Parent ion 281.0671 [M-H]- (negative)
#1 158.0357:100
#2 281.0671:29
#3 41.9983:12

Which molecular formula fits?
C14H10N4O3
What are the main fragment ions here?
158.0357 C8H4N3O-, 41.9983 CNO-
Name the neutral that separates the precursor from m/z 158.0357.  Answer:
C6H5NO2
Anything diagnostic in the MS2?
41.9983 = cyanate
What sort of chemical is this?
Benzimidazoles
Proposed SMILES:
O=C(Nc1nc2ccccc2[nH]1)c1cccc([N+](=O)[O-])c1
Which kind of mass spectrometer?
Orbitrap ID-X, MSn scans merged into one pseudo-MS2
CE:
merged NCE 20/30/40/60
